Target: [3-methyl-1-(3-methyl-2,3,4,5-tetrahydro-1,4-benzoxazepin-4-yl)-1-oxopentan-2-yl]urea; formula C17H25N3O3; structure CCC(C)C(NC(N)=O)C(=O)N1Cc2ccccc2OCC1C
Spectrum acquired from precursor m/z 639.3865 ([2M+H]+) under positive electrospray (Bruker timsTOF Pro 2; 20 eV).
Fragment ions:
Mass	int [%]
164.1071	15
320.1983	100
